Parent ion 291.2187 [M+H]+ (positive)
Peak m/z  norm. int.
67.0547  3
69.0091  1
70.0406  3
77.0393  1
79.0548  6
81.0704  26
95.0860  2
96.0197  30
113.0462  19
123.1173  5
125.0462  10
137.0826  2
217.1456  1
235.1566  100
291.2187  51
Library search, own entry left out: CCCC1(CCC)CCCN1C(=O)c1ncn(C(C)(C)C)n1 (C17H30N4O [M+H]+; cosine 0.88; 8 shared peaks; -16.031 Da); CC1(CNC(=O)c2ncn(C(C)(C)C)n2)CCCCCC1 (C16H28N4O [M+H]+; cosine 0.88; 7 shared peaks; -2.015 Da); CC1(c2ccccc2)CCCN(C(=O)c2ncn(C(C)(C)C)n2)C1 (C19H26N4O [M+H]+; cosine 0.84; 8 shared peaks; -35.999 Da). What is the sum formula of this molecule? C16H26N4O. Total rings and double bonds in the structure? 6. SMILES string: CC(C)(C)n1cnc(C(=O)N2CCCC23CCCCC3)n1. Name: 1-(1-tert-butyl-1H-1,2,4-triazole-3-carbonyl)-1-azaspiro[4.5]decane. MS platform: Bruker timsTOF Pro 2. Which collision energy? stepped 20/40/60 eV. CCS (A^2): 173.8.
